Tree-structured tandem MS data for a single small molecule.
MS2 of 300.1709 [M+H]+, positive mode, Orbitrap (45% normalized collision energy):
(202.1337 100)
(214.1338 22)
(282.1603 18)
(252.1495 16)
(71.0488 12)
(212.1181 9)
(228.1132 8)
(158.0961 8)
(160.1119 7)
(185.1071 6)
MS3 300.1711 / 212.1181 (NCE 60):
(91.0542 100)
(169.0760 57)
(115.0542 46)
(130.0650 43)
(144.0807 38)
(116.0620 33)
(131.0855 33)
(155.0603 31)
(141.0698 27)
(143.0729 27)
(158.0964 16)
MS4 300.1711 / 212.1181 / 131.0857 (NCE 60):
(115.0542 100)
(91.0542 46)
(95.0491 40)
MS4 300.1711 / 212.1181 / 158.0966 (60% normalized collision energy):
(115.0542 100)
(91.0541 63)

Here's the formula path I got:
C17H22N3O2+, minus C4H8O2 gives C13H14N3+, minus C2H2N2 gives C11H12N+
Formula: C17H21N3O2
Smiles: n1[nH]c(-c2cc(C)c(C)cc2C)cc1NC(=O)C1CCOC1
